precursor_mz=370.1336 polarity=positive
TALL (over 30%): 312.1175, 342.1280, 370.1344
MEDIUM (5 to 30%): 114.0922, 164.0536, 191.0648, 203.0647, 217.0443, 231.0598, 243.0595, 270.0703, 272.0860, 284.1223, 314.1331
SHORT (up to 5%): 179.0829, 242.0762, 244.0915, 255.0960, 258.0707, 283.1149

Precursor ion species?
[M+H]+
Formulas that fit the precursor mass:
C16H13F2N9 (+0.3 ppm), C18H25ClNO3P (+0.7 ppm), C18H19N5O2S (+1.0 ppm), C12H23F4NO5S (+8.2 ppm); 94 CHNOPSFCl formulas within 10 ppm
Suggest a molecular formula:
C18H19N5O2S
Annotate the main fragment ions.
217.0443 C11H9N2OS+, 191.0648 C10H11N2S+
Report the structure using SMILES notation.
Cc1ccc(-c2csc(NC(=O)c3cn(CC4(C)COC4)nn3)n2)cc1
MS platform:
Bruker timsTOF Pro 2
Energy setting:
20 eV
Collision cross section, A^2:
196.7
